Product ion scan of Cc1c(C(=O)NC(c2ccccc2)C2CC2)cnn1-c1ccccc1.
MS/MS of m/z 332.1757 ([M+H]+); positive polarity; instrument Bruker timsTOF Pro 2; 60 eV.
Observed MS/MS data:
Mass|INTENSITY
131.086|0.12
129.071|0.11
118.066|0.23
117.060|0.09
116.063|0.26
115.055|0.18
91.055|1.00
77.039|0.16
Ion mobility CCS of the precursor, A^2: 189.9
